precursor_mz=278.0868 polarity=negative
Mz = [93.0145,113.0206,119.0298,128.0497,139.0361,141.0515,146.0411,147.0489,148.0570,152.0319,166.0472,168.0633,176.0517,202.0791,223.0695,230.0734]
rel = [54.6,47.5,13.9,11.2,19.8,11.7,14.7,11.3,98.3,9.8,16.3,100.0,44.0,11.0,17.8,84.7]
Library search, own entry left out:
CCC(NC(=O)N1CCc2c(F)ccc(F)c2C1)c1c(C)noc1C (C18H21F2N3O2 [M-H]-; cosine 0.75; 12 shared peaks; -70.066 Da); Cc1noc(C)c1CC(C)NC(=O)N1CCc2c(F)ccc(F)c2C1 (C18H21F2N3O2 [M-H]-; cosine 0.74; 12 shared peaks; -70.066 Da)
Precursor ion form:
[M-H]-
So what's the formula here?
C12H11F2N5O
Major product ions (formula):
176.0517 C10H7FNO-; 168.0633 C9H8F2N-; 148.0570 C9H7FN-; 113.0206 C6H3F2-; 93.0145 C6H2F-
Degree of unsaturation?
9
Output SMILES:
O=C(Cn1cnnn1)N1CCc2c(F)ccc(F)c2C1
Instrument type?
Bruker timsTOF Pro 2
CE:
stepped 20/40/60 eV
CCS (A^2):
159.9
